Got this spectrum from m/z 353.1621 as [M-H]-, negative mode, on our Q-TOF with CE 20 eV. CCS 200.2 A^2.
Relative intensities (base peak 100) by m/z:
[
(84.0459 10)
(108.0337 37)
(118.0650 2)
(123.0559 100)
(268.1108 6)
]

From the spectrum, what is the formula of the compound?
C19H22N4O3
Annotated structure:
COc1ncccc1NC(=O)NC(CN1CCCC1=O)c1ccccc1
